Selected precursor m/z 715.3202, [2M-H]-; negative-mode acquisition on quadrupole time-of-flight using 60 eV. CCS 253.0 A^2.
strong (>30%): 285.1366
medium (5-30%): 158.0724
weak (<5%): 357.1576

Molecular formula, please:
C18H22N4O4
Give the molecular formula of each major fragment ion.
285.1366 C15H17N4O2-, 158.0724 C9H8N3-
Translate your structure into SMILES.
Cc1cc(-n2cncn2)ccc1C(=O)N(CCC(=O)O)C1CCOCC1
Q: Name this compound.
3-{1-[2-methyl-4-(1H-1,2,4-triazol-1-yl)phenyl]-N-(oxan-4-yl)formamido}propanoic acid
